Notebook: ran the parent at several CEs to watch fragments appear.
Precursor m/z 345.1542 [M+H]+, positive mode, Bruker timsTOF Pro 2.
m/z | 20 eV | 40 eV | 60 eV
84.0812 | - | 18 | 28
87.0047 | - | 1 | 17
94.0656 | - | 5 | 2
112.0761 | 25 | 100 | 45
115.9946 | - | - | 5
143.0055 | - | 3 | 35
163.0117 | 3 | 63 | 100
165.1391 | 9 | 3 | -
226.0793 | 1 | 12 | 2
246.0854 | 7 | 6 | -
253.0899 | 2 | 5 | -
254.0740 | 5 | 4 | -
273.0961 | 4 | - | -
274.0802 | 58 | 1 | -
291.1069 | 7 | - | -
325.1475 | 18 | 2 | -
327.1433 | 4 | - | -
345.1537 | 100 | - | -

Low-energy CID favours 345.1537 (C15H20F3N4O2+), whereas high-energy CID favours 163.0117 (C5H2F3N2O+).
- Which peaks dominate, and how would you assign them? 325.1475 C15H19F2N4O2+, 274.0802 C11H11F3N3O2+, 163.0117 C5H2F3N2O+, 143.0055 C5HF2N2O+, 112.0761 C6H10NO+, 84.0812 C5H10N+
- Which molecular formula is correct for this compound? C15H19F3N4O2
- SMILES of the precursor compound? C1CCC(C(=O)NCC2CC2)CN1C(=O)c1[nH]ncc1C(F)(F)F
